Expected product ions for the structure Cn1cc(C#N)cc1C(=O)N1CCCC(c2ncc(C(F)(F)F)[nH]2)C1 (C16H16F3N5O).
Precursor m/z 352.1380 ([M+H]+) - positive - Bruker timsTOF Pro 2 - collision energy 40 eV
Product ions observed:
78.0348:40 105.0452:82[C6H5N2+] 133.0402:999[C7H5N2O+] 149.0326:82[C5H4F3N2+] 168.0499:28 183.0736:120 189.0644:25[C8H8F3N2+] 201.0642:50[C9H8F3N2+] 203.0798:335[C9H10F3N2+] 217.0588:24[C9H8F3N2O+] 226.0790:36[C10H10F2N3O+] 229.0588:63[C10H8F3N2O+] 246.0856:360[C10H11F3N3O+]
